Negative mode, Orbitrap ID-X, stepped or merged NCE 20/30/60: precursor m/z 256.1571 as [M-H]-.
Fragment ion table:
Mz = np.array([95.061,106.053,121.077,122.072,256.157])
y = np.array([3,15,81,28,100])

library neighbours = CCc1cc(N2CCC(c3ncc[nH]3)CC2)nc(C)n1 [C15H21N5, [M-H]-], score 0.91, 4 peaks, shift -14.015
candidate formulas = C14H19N5 (+1.3 ppm), C11H20FN5O (-3.2 ppm)
formula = C14H19N5
fragments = 122.072 C6H8N3-, 121.077 C7H9N2-, 106.053 C6H6N2-, 95.061 C5H7N2-
smiles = Cc1cnc(C)c(N2CCC(c3ncc[nH]3)CC2)n1
